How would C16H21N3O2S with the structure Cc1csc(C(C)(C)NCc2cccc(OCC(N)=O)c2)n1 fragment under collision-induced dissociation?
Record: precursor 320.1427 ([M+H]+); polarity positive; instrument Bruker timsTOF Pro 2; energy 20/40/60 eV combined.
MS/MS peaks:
strong (>30%): 140.053 [C7H10NS+]
medium (5-30%): 100.022 [C4H6NS+] 107.050 [C7H7O+] 142.050 164.071 [C9H10NO2+] 221.129 [C12H17N2O2+]
weak (<5%): 73.011 112.022
